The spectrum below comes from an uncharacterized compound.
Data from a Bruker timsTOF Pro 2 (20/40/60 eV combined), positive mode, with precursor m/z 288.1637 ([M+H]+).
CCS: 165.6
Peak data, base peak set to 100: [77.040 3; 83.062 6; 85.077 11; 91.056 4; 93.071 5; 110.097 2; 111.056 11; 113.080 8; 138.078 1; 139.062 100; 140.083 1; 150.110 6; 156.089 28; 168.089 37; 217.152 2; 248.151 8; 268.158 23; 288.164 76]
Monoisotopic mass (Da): 287.1558. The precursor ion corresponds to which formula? C12H20F2N5O+. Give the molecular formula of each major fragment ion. 168.089 C6H10N5O+; 156.089 C5H10N5O+; 139.062 C5H7N4O+. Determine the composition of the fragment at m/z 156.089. C5H10N5O+. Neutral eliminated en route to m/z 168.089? C6H10F2. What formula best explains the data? C12H19F2N5O. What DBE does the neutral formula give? 5. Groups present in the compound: urea. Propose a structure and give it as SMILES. Cc1c(NC(=O)NCC2CCCCC2(F)F)nnn1C.
